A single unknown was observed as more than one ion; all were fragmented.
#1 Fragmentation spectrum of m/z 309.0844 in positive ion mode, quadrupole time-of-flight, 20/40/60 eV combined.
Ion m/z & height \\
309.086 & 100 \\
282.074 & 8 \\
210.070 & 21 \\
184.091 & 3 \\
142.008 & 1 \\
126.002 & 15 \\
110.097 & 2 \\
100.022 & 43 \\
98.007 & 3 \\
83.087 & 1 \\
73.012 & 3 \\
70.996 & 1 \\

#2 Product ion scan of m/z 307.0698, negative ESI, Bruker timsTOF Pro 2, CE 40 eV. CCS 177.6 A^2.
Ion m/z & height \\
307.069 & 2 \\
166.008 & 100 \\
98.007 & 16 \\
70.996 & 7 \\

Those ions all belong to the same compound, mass 308.0771 from 309.0844 as [M+H]+; 308.0771 from 307.0698 as [M-H]-.
Identify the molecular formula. C13H16N4OS2. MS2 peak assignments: from the [M-H]- precursor, 166.008 C6H4N3OS-; 98.007 C4H4NS-. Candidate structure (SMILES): Cc1ncsc1C(=O)Nc1nnc(CC2CCCC2)s1.
